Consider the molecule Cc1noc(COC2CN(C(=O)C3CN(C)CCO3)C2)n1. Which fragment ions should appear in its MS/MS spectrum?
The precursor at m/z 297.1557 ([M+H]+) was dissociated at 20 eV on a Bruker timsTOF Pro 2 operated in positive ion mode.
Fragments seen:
+++ (above 30% of base peak) | 297.156 [C13H21N4O4+]; 100.077 [C5H10NO+]
++ (5-30%) | 228.135 [C10H18N3O3+]
+ (below 5%) | 145.098 [C6H13N2O2+]; 256.131 [C11H18N3O4+]; 226.120 [C10H16N3O3+]; 170.093 [C7H12N3O2+]; 200.141; 185.093 [C8H13N2O3+]
